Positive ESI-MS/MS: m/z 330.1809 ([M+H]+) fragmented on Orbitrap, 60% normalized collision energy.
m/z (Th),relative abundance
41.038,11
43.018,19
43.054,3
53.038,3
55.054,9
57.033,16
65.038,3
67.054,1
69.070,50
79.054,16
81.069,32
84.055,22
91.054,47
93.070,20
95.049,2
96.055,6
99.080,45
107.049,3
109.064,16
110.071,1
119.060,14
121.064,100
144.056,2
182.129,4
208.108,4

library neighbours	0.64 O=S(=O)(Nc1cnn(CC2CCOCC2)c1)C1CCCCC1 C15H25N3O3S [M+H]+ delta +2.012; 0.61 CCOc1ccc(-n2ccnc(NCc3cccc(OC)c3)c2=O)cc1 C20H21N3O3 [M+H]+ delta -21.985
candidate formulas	C16H25F2N3S (-0.3 ppm), C15H27ClF3NO (+0.9 ppm), C18H23N3O3 (-1.0 ppm), C10H25ClFN7O2 (-1.8 ppm); 17 CHNOPSFCl formulas within 5 ppm
formula	C18H23N3O3
fragments	121.064 C8H9O+, 99.080 C6H11O+, 93.070 C7H9+, 91.054 C7H7+, 84.055 C3H6N3+, 81.069 C6H9+, 69.070 C5H9+, 43.018 C2H3O+
smiles	COc1ccccc1CC(=O)Nc1cnn(CC2CCOCC2)c1
